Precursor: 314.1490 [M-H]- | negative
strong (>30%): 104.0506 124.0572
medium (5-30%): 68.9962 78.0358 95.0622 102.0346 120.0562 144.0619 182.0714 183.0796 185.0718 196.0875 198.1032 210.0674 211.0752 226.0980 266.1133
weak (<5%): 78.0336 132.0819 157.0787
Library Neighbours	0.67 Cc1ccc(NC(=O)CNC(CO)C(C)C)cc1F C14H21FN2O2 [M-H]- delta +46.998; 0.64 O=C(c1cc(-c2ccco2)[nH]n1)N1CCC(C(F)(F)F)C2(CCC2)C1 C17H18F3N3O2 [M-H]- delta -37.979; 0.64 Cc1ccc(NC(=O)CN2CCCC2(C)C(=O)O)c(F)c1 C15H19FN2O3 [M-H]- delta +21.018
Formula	C15H20F3N3O
Precursor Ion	C15H19F3N3O-
Fragments	185.0718 C11H9N2O-, 120.0562 C6H6N3-, 104.0506 C7H6N-
Smiles	C12(CCC1)CN(C(=O)c1nc(C)[nH]c1C)CCC2C(F)(F)F
Name	6-(2,5-dimethyl-1H-imidazole-4-carbonyl)-9-(trifluoromethyl)-6-azaspiro[3.5]nonane
Instrument	Bruker timsTOF Pro 2
Collision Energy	60 eV
Ccs	169.7
